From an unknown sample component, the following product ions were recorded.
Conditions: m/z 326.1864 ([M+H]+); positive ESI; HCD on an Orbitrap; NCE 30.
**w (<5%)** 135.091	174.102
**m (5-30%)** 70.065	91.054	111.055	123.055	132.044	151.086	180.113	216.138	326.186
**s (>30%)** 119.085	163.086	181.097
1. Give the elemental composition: C19H23N3O2
2. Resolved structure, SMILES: CCC(C(=O)N1CC(Cn2nc(C)ccc2=O)C1)c1ccccc1
